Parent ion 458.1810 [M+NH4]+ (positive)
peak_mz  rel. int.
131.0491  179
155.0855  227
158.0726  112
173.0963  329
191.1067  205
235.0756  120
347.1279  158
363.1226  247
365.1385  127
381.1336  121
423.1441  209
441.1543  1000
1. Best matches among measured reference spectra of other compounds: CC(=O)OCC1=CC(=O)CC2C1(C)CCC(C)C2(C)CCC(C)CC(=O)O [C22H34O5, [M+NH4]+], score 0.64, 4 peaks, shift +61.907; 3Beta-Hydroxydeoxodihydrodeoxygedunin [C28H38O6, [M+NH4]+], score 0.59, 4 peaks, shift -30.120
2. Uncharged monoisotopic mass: 440.1471
3. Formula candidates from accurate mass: C24H24O8 (+0.1 ppm), C14H30F2N2O7S2 (+2.1 ppm), C16H22FN8O4P (-3.2 ppm); 125 CHNOPSFCl formulas within 5 ppm
4. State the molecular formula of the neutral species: C24H24O8
5. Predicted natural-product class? Shikimates and Phenylpropanoids / Lignans / Neolignans
6. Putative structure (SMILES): COC(=O)C1(Cc2ccc(O)c(CC3OC3(C)C)c2)OC(=O)C(O)=C1c1ccc(O)cc1
7. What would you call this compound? Butyrolactone III
8. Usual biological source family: Trichocomaceae
9. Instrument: Orbitrap ID-X
10. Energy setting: NCE 15/20/60 merged
